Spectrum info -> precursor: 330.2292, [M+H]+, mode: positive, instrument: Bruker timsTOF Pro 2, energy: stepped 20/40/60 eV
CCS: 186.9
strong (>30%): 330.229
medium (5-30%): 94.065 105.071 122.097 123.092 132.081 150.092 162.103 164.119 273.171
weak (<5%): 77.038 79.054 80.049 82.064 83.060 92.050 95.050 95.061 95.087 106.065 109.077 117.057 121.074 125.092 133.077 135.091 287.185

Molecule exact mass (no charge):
329.2216
The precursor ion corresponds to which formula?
C18H28N5O+
Write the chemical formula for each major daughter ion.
150.092 C9H12NO+; 122.097 C8H12N+; 94.065 C6H8N+
The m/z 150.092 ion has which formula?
C9H12NO+
Precursor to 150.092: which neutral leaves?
C9H16N4
Neutral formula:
C18H27N5O
Number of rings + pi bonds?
8
Which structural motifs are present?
amide; secondary amine; tertiary amine; piperidine; pyrrolidine; imidazole
Q: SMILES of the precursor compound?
CN1CC(NC(=O)C23CC4CCC(N4)C2C3)C(c2cncn2C)C1
